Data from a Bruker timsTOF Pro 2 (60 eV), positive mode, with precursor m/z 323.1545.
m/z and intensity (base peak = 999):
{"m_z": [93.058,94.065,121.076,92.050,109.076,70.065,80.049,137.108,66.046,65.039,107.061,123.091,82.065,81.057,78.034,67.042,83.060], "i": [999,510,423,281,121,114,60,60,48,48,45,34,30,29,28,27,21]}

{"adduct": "[M+H]+", "formula": "C15H22N4O2S", "smiles": "CCc1nn(C)c(CC)c1S(=O)(=O)N(C)c1cccc(C)n1"}
